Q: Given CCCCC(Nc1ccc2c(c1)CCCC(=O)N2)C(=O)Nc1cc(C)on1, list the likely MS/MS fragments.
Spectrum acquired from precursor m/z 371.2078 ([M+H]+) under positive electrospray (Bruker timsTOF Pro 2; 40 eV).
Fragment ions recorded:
#peak_mz|intensity|Annotation
99.056|3|C4H7N2O+
121.077|4|C7H9N2+
132.081|4|C9H10N+
147.092|7|C9H11N2+
176.095|25|C10H12N2O+
189.103|24|C11H13N2O+
202.110|14|C12H14N2O+
227.155|3|C15H19N2+
245.166|100|C15H21N2O+
